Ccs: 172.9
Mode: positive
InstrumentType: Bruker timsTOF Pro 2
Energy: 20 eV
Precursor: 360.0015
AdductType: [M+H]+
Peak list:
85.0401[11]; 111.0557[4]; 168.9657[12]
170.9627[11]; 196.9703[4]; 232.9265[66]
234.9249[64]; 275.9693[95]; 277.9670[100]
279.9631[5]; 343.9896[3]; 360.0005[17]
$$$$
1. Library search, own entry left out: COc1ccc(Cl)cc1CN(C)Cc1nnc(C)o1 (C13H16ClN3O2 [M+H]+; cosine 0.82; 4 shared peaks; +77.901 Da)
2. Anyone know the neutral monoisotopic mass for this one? 358.9939
3. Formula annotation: C12H14BrN3O3S
4. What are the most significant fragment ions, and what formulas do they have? 275.9693 C9H11BrNO2S+; 232.9265 C7H6BrO2S+; 168.9657 C7H6Br+; 111.0557 C5H7N2O+; 85.0401 C3H5N2O+
5. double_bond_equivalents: 7
6. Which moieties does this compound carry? sulfonamide, benzene ring, aryl bromide
7. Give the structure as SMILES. Cc1noc(C(C)NS(=O)(=O)c2ccc(Br)c(C)c2)n1
